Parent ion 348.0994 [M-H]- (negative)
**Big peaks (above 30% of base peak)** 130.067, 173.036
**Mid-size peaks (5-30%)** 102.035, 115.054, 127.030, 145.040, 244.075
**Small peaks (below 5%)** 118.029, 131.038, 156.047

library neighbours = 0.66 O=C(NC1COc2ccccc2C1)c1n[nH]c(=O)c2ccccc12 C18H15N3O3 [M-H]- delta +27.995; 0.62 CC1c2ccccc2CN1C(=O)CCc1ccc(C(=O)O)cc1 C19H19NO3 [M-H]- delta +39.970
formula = C19H15N3O4
fragments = 173.036 C9H5N2O2-; 130.067 C9H8N-; 127.030 C8H3N2-
rdbe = 14
smiles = O=C(NC1(C(=O)O)Cc2ccccc2C1)c1n[nH]c(=O)c2ccccc12
instrument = Bruker timsTOF Pro 2
collision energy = 40 eV
ccs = 189.1
